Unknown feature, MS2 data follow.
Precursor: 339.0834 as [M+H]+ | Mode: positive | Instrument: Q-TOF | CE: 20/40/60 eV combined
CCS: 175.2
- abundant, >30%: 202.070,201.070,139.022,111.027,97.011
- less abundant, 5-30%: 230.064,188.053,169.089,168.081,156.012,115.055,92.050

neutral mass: 338.0759
precursor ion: C15H19N2O3S2+
fragments: 230.064 C13H12NOS+, 201.070 C8H13N2O2S+, 156.012 C6H6NO2S+, 139.022 C7H7OS+, 111.027 C6H7S+, 97.011 C5H5S+, 92.050 C6H6N+
formula: C15H18N2O3S2
rdbe: 8
groups: amide; sulfonamide; benzene ring; thiophene
smiles: c1(CCC(=O)Nc2cccc(S(=O)(=O)N(C)C)c2)ccsc1
